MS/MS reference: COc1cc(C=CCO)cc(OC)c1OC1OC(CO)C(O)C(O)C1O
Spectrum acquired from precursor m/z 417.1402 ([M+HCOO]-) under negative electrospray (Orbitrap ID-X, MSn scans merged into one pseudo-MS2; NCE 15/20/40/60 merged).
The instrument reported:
over 30%:
44.9978 [CHO2-]
5 to 30%:
151.0398 [C8H7O3-] / 161.0242 [C9H5O3-] / 176.0476 [C10H8O3-] / 179.0346 [C9H7O4-] / 194.0580 [C10H10O4-] / 209.0813 [C11H13O4-]
up to 5%:
93.0344 / 105.0344 [C7H5O-] / 121.0293 [C7H5O2-] / 133.0293 [C8H5O2-] / 191.0711 [C11H11O3-] / 207.0503 / 417.1381
